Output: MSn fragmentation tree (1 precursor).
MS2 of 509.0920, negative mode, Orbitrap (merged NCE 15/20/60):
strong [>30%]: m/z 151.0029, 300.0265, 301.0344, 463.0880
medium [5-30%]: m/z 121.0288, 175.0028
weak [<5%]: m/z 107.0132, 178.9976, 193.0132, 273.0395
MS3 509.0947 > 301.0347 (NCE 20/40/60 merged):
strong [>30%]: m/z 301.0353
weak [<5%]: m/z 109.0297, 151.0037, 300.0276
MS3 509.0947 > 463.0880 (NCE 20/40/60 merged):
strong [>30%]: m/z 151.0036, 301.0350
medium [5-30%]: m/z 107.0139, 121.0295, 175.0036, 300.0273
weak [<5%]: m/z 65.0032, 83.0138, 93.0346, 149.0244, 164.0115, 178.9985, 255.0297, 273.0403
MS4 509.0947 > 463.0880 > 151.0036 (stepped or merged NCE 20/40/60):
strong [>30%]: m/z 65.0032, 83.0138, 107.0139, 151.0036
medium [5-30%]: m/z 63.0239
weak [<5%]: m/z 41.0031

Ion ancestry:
C22H21O14- -(C7H12O7)-> C15H9O7-
C22H21O14- -(CH2O2)-> C21H19O12-
Adduct	[M+HCOO]-
Formula	C21H20O12
Class	Flavonoids
Smiles	O=c1c(O)c(-c2ccc(O)c(O)c2)oc2cc(OC3OC(CO)C(O)C(O)C3O)cc(O)c12
Name	Quercimeritrin
